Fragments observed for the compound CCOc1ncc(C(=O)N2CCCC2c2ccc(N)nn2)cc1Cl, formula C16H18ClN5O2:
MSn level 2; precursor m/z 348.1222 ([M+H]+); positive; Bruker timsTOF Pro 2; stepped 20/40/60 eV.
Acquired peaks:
148.088;100 "C8H10N3+"
348.123;84 "C16H19ClN5O2+"
155.986;56 "C6H3ClNO2+"
133.064;33
127.991;17 "C5H3ClNO+"
184.017;15 "C8H7ClNO2+"
72.985;11
131.061;9 "C8H7N2+"
Collision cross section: 187.8
